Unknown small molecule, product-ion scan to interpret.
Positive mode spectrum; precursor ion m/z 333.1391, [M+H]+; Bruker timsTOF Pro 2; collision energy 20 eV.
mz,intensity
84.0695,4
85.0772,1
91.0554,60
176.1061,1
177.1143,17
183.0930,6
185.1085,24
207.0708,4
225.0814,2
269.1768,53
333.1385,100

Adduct [M+H]+ -> M = 333.1391 - 1.0073 = 332.1318 Da
Formula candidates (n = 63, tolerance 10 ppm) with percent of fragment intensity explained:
C13H21FN4O3S 0.0 ppm, 100%
C14H25N2O3PS -1.6 ppm, 100%
C15H25ClN2O2S -2.1 ppm, 100%
C16H20N4O2S +3.4 ppm, 100%
C10H22F2N4O4S -3.5 ppm, 82%
Candidate C16H20N4O2S preferred (+3.4 ppm, RDBE 9); candidates such as C13H21FN4O3S achieve the same coverage only with more heteroatom kinds.
Peak-by-peak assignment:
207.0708 C9H11N4S+, loss of C7H10O2
177.1143 C9H13N4+, loss of C7H8O2S
91.0554 C7H7+, loss of C9H14N4O2S; benzyl/tropylium
84.0695 C4H8N2+, loss of C12H13N2O2S
Bond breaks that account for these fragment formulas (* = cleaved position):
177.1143 *N1CCN(Cc2cnccn2)CC1
91.0554 *Cc1ccccc1
84.0695 *N1CCN(*)CC1
Structure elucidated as O=S(=O)(Cc1ccccc1)N1CCN(Cc2cnccn2)CC1; its formula is C16H20N4O2S.
